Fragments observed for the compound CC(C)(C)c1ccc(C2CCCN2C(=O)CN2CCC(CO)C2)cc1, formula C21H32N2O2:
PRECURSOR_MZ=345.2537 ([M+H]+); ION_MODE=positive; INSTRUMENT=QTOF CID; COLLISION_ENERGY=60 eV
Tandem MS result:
+++ (> 30 %): 114.092. ++ (5–30 %): 71.049	84.081	96.081. + (≤ 5 %): 82.066	83.073.
CCS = 192.1
